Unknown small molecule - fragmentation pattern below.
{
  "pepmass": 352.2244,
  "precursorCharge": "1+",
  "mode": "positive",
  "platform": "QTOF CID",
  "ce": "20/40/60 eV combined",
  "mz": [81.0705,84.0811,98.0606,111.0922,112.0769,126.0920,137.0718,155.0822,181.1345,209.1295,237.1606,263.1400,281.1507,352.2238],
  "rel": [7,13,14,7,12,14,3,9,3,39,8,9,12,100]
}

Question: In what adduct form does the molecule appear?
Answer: [M+H]+
Question: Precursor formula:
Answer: C18H30N3O4+
Question: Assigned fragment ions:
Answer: 281.1507 C14H21N2O4+, 263.1400 C14H19N2O3+, 209.1295 C11H17N2O2+, 155.0822 C7H11N2O2+, 126.0920 C7H12NO+, 112.0769 C6H10NO+, 98.0606 C5H8NO+, 84.0811 C5H10N+
Question: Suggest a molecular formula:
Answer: C18H29N3O4
Question: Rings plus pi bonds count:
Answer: 6
Question: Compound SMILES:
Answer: O=C(O)C1CCC(NC(=O)C2CCCN(C(=O)N3CCCC3)C2)CC1
